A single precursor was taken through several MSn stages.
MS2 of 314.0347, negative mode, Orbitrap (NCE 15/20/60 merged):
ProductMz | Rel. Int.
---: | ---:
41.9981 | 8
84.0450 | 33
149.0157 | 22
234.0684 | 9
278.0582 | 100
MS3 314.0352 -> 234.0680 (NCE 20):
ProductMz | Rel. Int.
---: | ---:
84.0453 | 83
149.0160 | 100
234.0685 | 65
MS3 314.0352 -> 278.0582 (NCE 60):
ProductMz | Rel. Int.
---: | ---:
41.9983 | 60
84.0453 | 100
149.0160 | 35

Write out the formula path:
C14H14Cl2NO3- -(CHClO2)-> C13H13ClNO-
C14H14Cl2NO3- -(ClH)-> C14H13ClNO3-
{"adduct": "[M+Cl]-", "formula": "C14H14ClNO3", "smiles": "C1Cc2c(Cl)cccc2C1NC(=O)C1CC1C(=O)O"}
